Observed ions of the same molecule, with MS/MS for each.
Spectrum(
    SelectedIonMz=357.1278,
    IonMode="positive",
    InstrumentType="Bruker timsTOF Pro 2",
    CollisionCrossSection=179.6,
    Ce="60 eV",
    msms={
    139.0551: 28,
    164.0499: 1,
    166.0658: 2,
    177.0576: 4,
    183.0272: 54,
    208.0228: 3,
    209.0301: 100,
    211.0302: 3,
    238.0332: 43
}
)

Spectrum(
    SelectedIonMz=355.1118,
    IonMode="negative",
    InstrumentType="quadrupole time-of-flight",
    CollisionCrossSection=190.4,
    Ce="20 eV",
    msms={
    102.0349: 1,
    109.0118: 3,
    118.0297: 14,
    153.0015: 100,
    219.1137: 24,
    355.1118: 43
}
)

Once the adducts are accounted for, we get 356.1205 from 357.1278 as [M+H]+, 356.1191 from 355.1118 as [M-H]-.
Molecular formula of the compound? C19H20N2O3S. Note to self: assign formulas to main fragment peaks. from the [M-H]- precursor, 118.0297 C7H4NO-; 109.0118 C6H5S-. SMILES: COCC(C)(O)CNC(=O)c1ccccc1Sc1ccccc1C#N. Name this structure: 2-[(2-cyanophenyl)sulfanyl]-N-(2-hydroxy-3-methoxy-2-methylpropyl)benzamide.
